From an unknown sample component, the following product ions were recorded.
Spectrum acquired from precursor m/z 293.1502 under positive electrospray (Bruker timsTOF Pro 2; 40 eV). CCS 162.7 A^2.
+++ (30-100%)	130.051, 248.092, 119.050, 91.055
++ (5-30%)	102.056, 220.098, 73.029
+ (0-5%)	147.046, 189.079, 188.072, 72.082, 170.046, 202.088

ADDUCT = [M+H]+
NEUTRAL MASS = 292.1423
PRECURSOR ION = C15H21N2O4+
FRAGMENTS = 248.092 C13H14NO4+, 220.098 C12H14NO3+, 147.046 C9H7O2+, 130.051 C5H8NO3+, 119.050 C8H7O+, 102.056 C4H8NO2+, 91.055 C7H7+, 73.029 C3H5O2+
NEUTRAL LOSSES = C2H7N (dimethylamine or ethylamine) to 248.092
DIAGNOSTIC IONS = 91.055 = benzyl/tropylium
FORMULA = C15H20N2O4
RDBE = 7
GROUPS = carboxylic acid, amide, tertiary amine, benzene ring
SMILES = CN(C)CCN(CC(=O)O)C(=O)C1Cc2ccccc2O1
